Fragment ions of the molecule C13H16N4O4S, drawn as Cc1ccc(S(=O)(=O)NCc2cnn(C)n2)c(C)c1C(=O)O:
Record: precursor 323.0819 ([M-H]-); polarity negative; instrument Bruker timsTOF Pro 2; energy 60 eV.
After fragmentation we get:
```
63.961 : 13 "O2S-";
64.970 : 16 "HO2S-";
77.965 : 17 "NO2S-";
78.973 : 75 "HNO2S-";
79.980 : 31 "H2NO2S-";
104.062 : 7 "C8H8-";
120.081 : 20;
121.066 : 13 "C8H9O-";
157.019 : 5 "C4H5N4OS-";
175.030 : 5;
184.043 : 100 "C8H10NO2S-"
```
